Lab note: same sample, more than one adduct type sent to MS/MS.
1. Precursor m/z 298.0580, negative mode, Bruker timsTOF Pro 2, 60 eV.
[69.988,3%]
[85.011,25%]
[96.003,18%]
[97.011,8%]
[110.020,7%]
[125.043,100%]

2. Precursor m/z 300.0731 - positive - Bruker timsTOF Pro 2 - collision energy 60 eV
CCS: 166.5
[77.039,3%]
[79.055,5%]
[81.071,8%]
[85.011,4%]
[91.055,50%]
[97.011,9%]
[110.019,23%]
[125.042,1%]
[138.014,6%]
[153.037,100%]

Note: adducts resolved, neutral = 299.0653 from 298.0580 as [M-H]-, 299.0658 from 300.0731 as [M+H]+.
Question: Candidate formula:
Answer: C13H17NO3S2
Question: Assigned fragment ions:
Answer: from the [M+H]+ precursor, 153.037 C8H9OS+, 138.014 C7H6OS+, 110.019 C6H6S+, 97.011 C5H5S+, 85.011 C4H5S+
Question: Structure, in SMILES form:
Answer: CCc1cc(C(=O)NC2(C(=O)O)CCSC2)sc1C
